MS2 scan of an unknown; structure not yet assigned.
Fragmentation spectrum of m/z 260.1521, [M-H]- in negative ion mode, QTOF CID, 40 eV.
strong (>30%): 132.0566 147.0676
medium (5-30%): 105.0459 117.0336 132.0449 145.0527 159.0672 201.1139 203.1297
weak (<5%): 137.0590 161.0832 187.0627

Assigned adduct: [M-H]-. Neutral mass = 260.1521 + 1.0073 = 261.1594 Da.
Within 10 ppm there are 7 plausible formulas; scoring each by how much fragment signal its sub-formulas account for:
C13H19N5O +1.6 ppm, 100%
C10H20FN5O2 -2.8 ppm, 14%
C11H24N3O2P -4.7 ppm, 36%
C8H19F4N5 +6.6 ppm, 20%
C12H23NO5 +6.7 ppm, 45%
Formula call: C13H19N5O | +1.6 ppm | RDBE 7
So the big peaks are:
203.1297 C11H15N4-, loss of C2H3NO
201.1139 C11H13N4-, loss of C2H5NO
187.0627 C9H7N4O-, loss of C4H11N
161.0832 C8H9N4-, loss of C5H9NO
159.0672 C8H7N4-, loss of C5H11NO
147.0676 C7H7N4-, loss of C6H11NO
145.0527 C7H5N4-, loss of C6H13NO
132.0566 C7H6N3-, loss of C6H12N2O
Possible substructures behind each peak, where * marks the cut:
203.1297 *C(Nc1ccnc2c1cnn2C)C(C)C
201.1139 *C(Nc1ccnc2c1cnn2C)C(C)C
187.0627 *C(=O)C(*)Nc1ccnc2c1cnn2C
161.0832 *C(*)Nc1ccnc2c1cnn2C
Output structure CNC(=O)C(Nc1ccnc2c1cnn2C)C(C)C, formula C13H19N5O.
